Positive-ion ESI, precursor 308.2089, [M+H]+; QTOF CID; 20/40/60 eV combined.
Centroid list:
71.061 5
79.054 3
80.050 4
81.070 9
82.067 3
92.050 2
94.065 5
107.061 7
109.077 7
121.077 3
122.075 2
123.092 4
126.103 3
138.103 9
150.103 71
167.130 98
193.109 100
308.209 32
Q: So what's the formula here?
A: C15H25N5O2
Q: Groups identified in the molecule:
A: alcohol, aniline nitrogen, urea, pyrimidine
Q: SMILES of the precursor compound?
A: N(C)(C)c1nc(C)cc(CNC(=O)NC2(CO)CCCC2)n1
